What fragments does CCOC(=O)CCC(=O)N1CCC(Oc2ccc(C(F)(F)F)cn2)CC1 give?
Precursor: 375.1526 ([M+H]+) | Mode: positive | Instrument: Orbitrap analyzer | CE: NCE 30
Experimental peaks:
strong:
129.0544 [C6H9O3+] / 166.0860 [C9H12NO2+]
medium:
84.0806 [C5H10N+] / 101.0231 [C4H5O3+] / 329.1104 [C15H16F3N2O3+]
weak:
67.0541 [C5H7+] / 100.0390 [C4H6NO2+] / 138.0913 [C8H12NO+] / 164.0317 [C6H5F3NO+] / 212.1278 [C11H18NO3+]
